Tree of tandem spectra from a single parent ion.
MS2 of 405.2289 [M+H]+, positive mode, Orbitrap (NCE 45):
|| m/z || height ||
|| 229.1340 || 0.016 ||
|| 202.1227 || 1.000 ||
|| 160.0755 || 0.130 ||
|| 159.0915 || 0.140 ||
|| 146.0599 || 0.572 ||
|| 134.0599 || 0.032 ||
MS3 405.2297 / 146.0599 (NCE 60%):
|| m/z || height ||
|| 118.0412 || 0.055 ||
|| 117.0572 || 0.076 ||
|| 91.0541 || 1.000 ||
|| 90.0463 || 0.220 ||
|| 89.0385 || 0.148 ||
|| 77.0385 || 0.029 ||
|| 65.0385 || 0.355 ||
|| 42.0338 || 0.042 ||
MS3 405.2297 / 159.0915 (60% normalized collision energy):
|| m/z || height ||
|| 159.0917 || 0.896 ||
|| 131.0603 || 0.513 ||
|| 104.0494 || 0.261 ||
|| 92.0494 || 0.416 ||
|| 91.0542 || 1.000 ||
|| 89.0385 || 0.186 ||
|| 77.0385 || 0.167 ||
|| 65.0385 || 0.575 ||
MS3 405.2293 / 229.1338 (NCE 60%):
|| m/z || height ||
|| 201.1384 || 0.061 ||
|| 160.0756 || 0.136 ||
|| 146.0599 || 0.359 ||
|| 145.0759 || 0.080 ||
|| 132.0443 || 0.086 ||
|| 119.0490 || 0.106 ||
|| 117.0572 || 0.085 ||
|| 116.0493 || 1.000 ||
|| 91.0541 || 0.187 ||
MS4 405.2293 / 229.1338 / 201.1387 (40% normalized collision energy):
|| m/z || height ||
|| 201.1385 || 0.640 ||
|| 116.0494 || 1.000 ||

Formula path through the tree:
C24H29N4O2+, minus C15H21N3O gives C9H8NO+
C24H29N4O2+, minus C14H18N2O2 gives C10H11N2+
C24H29N4O2+, minus C10H12N2O gives C14H17N2O+, minus CO gives C13H17N2+
{"formula": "C24H28N4O2", "smiles": "CC(C)CC(C(=O)NCCCc1nc2ccccc2[nH]1)N1Cc2ccccc2C1=O"}
